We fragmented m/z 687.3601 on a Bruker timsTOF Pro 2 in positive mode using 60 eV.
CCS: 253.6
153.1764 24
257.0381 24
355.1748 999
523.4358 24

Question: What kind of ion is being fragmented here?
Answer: [2M+Na]+
Question: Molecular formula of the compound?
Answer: C17H24N4O3
Question: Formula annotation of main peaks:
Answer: 355.1748 C17H24N4NaO3+
